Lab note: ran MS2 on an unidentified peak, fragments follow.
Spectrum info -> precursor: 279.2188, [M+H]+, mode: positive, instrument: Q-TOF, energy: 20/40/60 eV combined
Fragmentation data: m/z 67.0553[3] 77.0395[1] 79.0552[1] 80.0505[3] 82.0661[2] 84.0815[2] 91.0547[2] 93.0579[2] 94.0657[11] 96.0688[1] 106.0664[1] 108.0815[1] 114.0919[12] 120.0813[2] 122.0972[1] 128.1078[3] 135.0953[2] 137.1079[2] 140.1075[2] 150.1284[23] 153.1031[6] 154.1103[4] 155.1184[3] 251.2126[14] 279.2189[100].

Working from [M+H]+: M = 279.2188 - 1.0073 = 278.2115 Da.
Mass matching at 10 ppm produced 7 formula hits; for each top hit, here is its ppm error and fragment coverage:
C12H27FN4O2 -1.0 ppm, 16%
C13H31N2O2P -2.8 ppm, 24%
C15H26N4O +3.1 ppm, 86%
C8H23FN10 +8.6 ppm, 23%
The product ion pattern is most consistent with C15H26N4O (mass error +3.1 ppm, RDBE 5).
Assigned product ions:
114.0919 C6H12NO+, loss of C9H15N3
94.0657 C6H8N+, loss of C9H19N3O
Suggested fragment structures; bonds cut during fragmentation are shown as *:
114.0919 *CN1CCC(O)CC1
94.0657 *CN1CCC(*)CC1
What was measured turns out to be CC1(C)CCC(n2cc(CN3CCC(O)CC3)nn2)C1, i.e. C15H26N4O.
